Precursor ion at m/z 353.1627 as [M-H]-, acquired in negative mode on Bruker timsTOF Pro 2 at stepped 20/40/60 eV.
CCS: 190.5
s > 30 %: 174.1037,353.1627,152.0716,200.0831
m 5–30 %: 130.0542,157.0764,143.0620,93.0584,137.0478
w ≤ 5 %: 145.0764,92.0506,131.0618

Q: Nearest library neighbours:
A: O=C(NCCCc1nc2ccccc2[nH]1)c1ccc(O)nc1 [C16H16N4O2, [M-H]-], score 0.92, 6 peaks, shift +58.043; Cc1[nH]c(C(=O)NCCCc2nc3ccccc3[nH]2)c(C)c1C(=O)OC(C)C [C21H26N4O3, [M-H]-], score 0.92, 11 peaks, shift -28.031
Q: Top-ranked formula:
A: C19H22N4O3
Q: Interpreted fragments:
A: 200.0831 C11H10N3O-; 174.1037 C10H12N3-; 152.0716 C8H10NO2-
Q: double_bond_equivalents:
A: 11
Q: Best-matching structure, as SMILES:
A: COC(=O)c1c(C)[nH]c(C(=O)NCCCc2nc3ccccc3[nH]2)c1C
